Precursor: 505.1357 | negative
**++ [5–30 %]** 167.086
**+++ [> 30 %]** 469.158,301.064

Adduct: [M+Cl]-
Formula: C28H26N2O3S
Fragments: 469.158 C28H25N2O3S-
Neutral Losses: ClH (hydrogen chloride) to 469.158
Groups: amide, sulfonamide, benzene ring
Smiles: O=C(Nc1ccc(S(=O)(=O)NCCc2ccccc2)cc1)C(c1ccccc1)c1ccccc1
Instrument: Orbitrap ID-X
Collision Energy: 20% (normalized)
